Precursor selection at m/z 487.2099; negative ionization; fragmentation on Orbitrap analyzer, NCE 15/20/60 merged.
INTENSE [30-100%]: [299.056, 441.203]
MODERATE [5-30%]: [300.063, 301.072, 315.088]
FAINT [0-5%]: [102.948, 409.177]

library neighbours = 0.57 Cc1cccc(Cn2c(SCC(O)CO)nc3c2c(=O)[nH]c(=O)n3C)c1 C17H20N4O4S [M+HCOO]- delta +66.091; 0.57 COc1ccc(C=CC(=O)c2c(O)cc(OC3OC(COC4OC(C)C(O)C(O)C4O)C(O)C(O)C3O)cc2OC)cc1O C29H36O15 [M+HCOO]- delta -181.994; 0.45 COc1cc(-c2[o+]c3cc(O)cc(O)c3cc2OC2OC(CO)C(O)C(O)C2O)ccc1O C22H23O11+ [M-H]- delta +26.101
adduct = [M+HCOO]-
formula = C25H26N6O2
smiles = C#Cc1cccc(Nc2ncnc3cc(OC)c(NC(=O)N4CC5CCN(C)C5C4)cc23)c1
name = Theliatinib
